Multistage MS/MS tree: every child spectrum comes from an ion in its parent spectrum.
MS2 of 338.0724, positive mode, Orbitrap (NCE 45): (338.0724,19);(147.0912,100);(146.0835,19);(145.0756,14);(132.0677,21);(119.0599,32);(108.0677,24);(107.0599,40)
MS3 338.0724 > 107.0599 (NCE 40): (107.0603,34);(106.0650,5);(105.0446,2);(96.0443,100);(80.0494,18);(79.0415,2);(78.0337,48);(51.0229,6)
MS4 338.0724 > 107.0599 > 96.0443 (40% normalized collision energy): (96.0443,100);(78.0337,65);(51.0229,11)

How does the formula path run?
C15H17ClN3O2S+ -(C9H10ClNO2S)-> C6H7N2+
adduct	[M+H]+
formula	C15H16ClN3O2S
smiles	O=S(=O)(NC1CCN(c2ccccn2)C1)c1cccc(Cl)c1
